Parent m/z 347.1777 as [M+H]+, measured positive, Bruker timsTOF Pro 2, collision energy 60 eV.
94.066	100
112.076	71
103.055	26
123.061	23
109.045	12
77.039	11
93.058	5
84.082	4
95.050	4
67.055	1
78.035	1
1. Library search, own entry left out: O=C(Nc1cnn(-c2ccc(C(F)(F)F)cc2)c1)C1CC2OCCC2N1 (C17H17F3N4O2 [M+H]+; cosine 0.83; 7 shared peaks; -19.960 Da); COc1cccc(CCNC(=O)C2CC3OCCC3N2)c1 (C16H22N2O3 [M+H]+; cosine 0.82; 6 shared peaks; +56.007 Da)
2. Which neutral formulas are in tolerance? C16H30ClF3S (-1.3 ppm), C19H26N2O2S (-3.1 ppm), C19H23FN2O3 (+3.3 ppm); 55 CHNOPSFCl formulas within 10 ppm
3. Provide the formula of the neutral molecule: C19H23FN2O3
4. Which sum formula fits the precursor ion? C19H24FN2O3+
5. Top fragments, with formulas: 123.061 C8H8F+, 112.076 C6H10NO+, 109.045 C7H6F+, 95.050 C6H7O+, 93.058 C6H7N+, 84.082 C5H10N+
6. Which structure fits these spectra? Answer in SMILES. O=C(NC1CC1)C1CC2OCCC2N1C(=O)CCc1ccccc1F
